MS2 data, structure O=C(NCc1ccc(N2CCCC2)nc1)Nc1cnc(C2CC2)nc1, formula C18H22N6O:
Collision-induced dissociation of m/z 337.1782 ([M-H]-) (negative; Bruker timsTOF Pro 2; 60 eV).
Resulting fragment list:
peak_mz, Relative intensity, assignment
106.0520, 0.06, C6H6N2-
107.0619, 0.61, C6H7N2-
132.0556, 0.02, C7H6N3-
133.0649, 0.14, 
134.0730, 1.00, C7H8N3-
